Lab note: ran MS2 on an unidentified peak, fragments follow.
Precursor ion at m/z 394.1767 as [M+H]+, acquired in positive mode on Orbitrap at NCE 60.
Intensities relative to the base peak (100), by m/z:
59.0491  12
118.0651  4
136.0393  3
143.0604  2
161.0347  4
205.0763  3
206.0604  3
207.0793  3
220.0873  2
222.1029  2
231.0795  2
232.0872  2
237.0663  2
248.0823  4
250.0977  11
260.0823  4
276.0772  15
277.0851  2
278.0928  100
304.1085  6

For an [M+H]+ ion, the uncharged species has mass 394.1767 - 1.0073 = 393.1694 Da.
Candidate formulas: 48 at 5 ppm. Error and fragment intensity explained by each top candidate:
C13H25FN7O4P +1.2 ppm, 94%
C22H23N3O4 +1.4 ppm, 100%
C12H21F2N9O4 +2.5 ppm, 93%
Fragment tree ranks C22H23N3O4 first (+1.4 ppm, RDBE 13).
Can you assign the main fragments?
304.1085 C18H14N3O2+, loss of C4H10O2
278.0928 C16H12N3O2+, loss of C6H12O2
276.0772 C16H10N3O2+, loss of C6H14O2
260.0823 C16H10N3O+, loss of C6H14O3
250.0977 C15H12N3O+, loss of C7H12O3
248.0823 C15H10N3O+, loss of C7H14O3
118.0651 C8H8N+, loss of C14H16N2O4
59.0491 C3H7O+, loss of C19H17N3O3
Our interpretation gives Erlotinib (C22H23N3O4): C#Cc1cccc(Nc2ncnc3cc(OCCOC)c(OCCOC)cc23)c1
